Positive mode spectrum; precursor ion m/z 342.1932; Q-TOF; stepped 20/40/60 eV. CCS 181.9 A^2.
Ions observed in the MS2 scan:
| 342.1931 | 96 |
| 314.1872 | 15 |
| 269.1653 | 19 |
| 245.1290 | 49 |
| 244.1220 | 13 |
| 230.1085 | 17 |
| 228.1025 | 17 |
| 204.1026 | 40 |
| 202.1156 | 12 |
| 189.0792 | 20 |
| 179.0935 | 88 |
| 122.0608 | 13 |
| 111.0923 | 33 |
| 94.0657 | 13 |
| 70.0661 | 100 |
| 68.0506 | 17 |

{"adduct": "[M+H]+", "formula": "C18H23N5O2", "smiles": "Cc1cc(C)c2c(c1)N(C(=O)c1nnn(C3CCNC3)c1C)CCO2"}
